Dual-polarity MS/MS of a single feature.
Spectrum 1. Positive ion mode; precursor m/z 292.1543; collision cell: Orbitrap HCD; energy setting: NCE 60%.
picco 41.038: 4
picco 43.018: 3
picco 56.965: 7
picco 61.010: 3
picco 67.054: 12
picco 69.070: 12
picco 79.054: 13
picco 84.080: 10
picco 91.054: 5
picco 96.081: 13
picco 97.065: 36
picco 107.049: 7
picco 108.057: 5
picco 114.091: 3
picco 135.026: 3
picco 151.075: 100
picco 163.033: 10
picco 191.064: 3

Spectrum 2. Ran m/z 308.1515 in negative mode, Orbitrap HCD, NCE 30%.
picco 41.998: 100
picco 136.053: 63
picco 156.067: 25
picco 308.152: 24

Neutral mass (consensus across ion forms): 309.1576 from 292.1543 as [M+H-H2O]+; 309.1588 from 308.1515 as [M-H]-
Question: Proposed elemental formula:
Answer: C16H23NO5
Question: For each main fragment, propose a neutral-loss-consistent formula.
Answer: from the [M-H]- precursor, 156.067 C7H10NO3-; 136.053 C8H8O2-; 41.998 CNO-
Question: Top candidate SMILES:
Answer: N(CC1(O)CCOCC1)C(=O)Cc1ccc(OC)c(OC)c1
